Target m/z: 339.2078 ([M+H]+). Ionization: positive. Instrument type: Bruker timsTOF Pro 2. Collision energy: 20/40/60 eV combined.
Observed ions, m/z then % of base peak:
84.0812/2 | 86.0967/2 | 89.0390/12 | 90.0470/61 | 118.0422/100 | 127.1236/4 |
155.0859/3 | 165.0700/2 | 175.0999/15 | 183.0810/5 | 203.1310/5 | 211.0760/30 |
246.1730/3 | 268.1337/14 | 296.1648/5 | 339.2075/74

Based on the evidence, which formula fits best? C21H26N2O2. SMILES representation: CCN1CCCN(C(=O)c2ccc(COc3ccccc3)cc2)CC1.
